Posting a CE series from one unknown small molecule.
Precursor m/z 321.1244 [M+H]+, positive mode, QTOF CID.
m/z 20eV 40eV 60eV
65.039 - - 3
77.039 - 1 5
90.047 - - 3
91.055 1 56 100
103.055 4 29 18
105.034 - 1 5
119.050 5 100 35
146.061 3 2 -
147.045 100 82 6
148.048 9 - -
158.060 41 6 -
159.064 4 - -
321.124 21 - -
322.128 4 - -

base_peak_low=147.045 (C9H7O2+); base_peak_high=91.055 (C7H7+)
Assign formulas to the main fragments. 158.060 C10H8NO+, 147.045 C9H7O2+, 119.050 C8H7O+, 103.055 C8H7+, 91.055 C7H7+. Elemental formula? C19H16N2O3. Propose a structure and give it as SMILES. O=C(NCc1ncc(-c2ccccc2)o1)c1ccc2c(c1)COC2. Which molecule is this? N-[(5-phenyl-1,3-oxazol-2-yl)methyl]-1,3-dihydro-2-benzofuran-5-carboxamide.
